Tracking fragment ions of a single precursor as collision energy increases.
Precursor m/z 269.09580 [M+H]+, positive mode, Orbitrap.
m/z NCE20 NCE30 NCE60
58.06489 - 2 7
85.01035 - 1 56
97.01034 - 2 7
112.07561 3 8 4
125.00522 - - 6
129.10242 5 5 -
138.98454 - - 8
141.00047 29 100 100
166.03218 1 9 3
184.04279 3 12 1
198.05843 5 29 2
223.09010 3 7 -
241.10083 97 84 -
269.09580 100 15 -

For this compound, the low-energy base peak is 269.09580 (C12H17N2O3S+) and the high-energy base peak is 141.00047 (C6H5O2S+).
{"fragments": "241.10083 C11H17N2O2S+, 198.05843 C9H12NO2S+, 184.04279 C8H10NO2S+, 141.00047 C6H5O2S+, 85.01035 C4H5S+", "formula": "C12H16N2O3S", "smiles": "CC1(C)C(=O)NCCN1Cc1ccsc1C(=O)O"}
